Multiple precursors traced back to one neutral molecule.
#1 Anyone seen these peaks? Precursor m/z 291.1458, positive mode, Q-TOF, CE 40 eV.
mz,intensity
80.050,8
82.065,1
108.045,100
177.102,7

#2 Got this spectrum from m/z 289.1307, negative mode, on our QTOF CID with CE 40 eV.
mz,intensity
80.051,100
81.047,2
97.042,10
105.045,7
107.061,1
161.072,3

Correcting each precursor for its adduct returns 290.1385 from 291.1458 as [M+H]+, 290.1380 from 289.1307 as [M-H]-.
Predicted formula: C14H18N4O3. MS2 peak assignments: from the [M+H]+ precursor, 177.102 C10H13N2O+; 108.045 C6H6NO+; 80.050 C5H6N+. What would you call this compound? 4-methyl-N-[(3S,4S)-4-[(1-methyl-1H-pyrazol-4-yl)oxy]oxolan-3-yl]-1H-pyrrole-3-carboxamide. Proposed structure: n1(C)cc(OC2COCC2NC(=O)c2c[nH]cc2C)cn1.
